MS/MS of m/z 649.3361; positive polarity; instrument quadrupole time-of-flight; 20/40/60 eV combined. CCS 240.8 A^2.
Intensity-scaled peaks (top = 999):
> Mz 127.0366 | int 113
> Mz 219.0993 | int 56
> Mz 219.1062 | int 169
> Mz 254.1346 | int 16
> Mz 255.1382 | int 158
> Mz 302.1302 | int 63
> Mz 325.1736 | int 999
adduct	[2M+H]+
formula	C17H22F2N2O2
groups	alcohol; urea; benzene ring; piperidine; pyrrolidine; aryl fluoride
name	3-[(2,4-difluorophenyl)methyl]-N-ethyl-3-hydroxy-8-azabicyclo[3.2.1]octane-8-carboxamide
smiles	CCNC(=O)N1C2CCC1CC(O)(Cc1ccc(F)cc1F)C2
